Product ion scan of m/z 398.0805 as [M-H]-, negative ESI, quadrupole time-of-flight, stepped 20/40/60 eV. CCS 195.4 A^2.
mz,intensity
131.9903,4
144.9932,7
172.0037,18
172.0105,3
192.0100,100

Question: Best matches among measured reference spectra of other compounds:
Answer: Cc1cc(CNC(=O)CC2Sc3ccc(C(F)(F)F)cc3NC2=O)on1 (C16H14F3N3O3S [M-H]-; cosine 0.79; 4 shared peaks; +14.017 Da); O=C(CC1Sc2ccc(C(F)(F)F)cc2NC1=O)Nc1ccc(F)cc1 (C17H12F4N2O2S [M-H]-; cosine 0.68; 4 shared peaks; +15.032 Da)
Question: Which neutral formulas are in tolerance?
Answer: C17H16F3N3O3S (+3.3 ppm), C22H19ClFNOS (+4.5 ppm), C21H19Cl2N3O (-6.9 ppm), C19H17ClF3NO3 (+7.2 ppm), C12H25F3NO4PS2 (-9.3 ppm); 189 CHNOPSFCl formulas within 10 ppm
Question: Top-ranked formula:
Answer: C17H16F3N3O3S
Question: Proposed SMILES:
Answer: Cc1noc(C)c1CNC(=O)CC1Sc2ccc(C(F)(F)F)cc2NC1=O
